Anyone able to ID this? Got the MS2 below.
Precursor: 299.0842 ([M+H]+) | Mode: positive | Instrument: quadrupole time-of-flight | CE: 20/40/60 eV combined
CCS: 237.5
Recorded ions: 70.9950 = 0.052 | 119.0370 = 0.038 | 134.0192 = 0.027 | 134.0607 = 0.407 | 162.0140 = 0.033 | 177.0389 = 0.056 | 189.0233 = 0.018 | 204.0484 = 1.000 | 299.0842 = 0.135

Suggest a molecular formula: C16H14N2O2S
Functional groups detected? methoxy, benzene ring, pyridine, thiazole
Enter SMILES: COc1ccc(-c2nc(COc3ccccn3)cs2)cc1
